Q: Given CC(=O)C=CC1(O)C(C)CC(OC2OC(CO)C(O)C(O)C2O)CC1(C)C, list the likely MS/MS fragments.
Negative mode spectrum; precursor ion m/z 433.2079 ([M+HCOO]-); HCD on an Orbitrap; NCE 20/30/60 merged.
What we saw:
44.9978;100 (CHO2-)
59.0135;6 (C2H3O2-)
71.0135;3 (C3H3O2-)
89.0241;6 (C3H5O3-)
101.0240;3 (C4H5O3-)
113.0241;2 (C5H5O3-)
119.0347;3 (C4H7O4-)
161.0453;3 (C6H9O5-)
179.0561;3 (C6H11O6-)
387.2002;5 (C19H31O8-)
433.2066;8
